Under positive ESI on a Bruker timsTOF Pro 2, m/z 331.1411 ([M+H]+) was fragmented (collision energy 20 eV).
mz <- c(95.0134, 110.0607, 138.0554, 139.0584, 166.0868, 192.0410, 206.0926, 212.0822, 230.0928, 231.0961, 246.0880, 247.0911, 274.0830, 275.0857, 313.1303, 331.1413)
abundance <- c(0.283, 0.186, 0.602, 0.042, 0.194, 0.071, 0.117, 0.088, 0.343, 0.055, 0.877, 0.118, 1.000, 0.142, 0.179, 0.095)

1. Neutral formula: C16H18N4O4
2. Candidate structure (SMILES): O=C(NCc1noc(-c2ccco2)n1)C1(C(=O)NC2CC2)CCC1
3. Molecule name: N1-cyclopropyl-N'1-{[5-(furan-2-yl)-1,2,4-oxadiazol-3-yl]methyl}cyclobutane-1,1-dicarboxamide
